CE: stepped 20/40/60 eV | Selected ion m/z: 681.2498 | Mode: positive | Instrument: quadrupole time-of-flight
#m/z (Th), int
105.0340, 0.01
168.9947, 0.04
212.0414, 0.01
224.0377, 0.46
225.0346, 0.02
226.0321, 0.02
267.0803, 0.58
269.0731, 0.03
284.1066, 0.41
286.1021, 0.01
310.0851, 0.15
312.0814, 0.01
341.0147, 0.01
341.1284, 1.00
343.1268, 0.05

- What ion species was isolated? [2M+H]+
- exact_mass_neutral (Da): 340.1205
- Elemental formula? C14H20N4O4S
- Can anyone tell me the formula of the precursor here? C28H41N8O8S2+
- Give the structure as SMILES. C=CCNS(=O)(=O)c1cccc(C(=O)NCCNC(=O)NC)c1
